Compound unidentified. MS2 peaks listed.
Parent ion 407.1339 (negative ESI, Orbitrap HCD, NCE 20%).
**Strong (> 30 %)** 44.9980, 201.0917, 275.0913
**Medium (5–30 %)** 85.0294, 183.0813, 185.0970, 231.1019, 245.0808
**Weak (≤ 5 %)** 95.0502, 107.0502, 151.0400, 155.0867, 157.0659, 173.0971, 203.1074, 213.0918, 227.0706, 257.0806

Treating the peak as [M+HCOO]- leaves a neutral of 407.1339 - 44.9982 = 362.1357 Da.
5 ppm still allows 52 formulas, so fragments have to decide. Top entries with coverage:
C18H17F3N4O +0.7 ppm, 100%
C16H14N10O +1.4 ppm, 100%
C19H22O7 -2.4 ppm, 100%
Result: C19H22O7 (-2.4 ppm, RDBE 9). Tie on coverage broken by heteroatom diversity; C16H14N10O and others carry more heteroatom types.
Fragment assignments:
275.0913 C15H15O5-, loss of C5H8O4
201.0917 C13H13O2-, loss of C7H10O7
185.0970 C13H13O-, loss of C7H10O8
85.0294 C4H5O2-, loss of C16H18O7
44.9980 CHO2-, loss of C19H22O7
Explained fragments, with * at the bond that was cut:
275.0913 *C1C(O)C(C=O)=CCCC(CO)=CC2OC(=O)C(=C)C21
85.0294 *OC(=O)C(=C)C
Ontology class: Lipids and lipid-like molecules > Prenol lipids > Terpene lactones
Pretty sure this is Deacetylorientalide, C19H22O7, SMILES C=C(C)C(=O)OC1C(O)C(C=O)=CCCC(CO)=CC2OC(=O)C(=C)C21.
